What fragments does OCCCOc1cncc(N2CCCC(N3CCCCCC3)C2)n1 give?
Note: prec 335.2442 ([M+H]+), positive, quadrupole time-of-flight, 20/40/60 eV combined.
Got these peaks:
peak_mz	Height
84.081	6
95.024	4
95.061	3
122.072	4
123.092	3
124.051	20
133.076	4
150.067	17
150.103	5
178.098	100
182.093	2
236.140	72
335.245	52
Collision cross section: 177.5
